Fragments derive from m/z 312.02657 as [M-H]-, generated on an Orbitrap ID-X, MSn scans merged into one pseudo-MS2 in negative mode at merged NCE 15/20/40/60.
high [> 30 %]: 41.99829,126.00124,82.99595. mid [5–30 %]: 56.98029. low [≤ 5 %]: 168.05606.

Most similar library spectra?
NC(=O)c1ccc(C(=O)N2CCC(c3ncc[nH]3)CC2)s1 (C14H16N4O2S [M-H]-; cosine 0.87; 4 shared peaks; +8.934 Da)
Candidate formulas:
C15H11N3OS2 (-1.6 ppm), C7H13ClFN7S2 (-2.5 ppm), C10H14F2NO4PS (-3.4 ppm), C8H8F4N5O2P (-4.2 ppm); 39 CHNOPSFCl formulas within 5 ppm
MolecularFormula:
C15H11N3OS2
Predicted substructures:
amide; aniline nitrogen; benzene ring; pyridine; thiophene
What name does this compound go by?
N-(quinolin-5-ylcarbamothioyl)thiophene-2-carboxamide
Translate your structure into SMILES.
O=C(NC(=S)Nc1cccc2ncccc12)c1cccs1
